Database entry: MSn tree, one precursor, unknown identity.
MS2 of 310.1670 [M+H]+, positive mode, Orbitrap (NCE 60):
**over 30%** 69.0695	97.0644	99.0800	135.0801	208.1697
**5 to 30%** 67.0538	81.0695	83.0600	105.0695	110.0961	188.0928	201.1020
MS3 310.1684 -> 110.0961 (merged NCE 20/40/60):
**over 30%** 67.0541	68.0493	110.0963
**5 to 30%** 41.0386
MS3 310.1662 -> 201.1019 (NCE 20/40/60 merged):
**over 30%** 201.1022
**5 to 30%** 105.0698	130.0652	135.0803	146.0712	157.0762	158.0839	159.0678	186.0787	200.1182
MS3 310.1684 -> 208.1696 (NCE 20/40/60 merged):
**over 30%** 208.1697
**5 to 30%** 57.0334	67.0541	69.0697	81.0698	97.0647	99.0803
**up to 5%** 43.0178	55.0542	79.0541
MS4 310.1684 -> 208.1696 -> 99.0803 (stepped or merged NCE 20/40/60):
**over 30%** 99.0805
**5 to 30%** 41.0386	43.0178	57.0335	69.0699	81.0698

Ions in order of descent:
C16H25ClN3O+ -(C9H13ClN2O)-> C7H12N+
C16H25ClN3O+ -(C3H3ClN2)-> C13H22NO+ -(C7H11N)-> C6H11O+
formula: C16H24ClN3O
smiles: Clc1cnn(C2CC3CCC(C2)N3CC2CCOCC2)c1
